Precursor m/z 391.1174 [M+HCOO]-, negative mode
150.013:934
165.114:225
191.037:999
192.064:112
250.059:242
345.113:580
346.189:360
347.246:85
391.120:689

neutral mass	346.1197
formula	C17H19ClN4O2
rdbe	10
groups	amide, benzene ring, pyrazole, aryl chloride
smiles	Cc1nn(-c2ccc(Cl)cc2)cc1C(=O)N(C)C1CC(C(N)=O)C1
instrument	Bruker timsTOF Pro 2
collision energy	stepped 20/40/60 eV
ccs	192.7
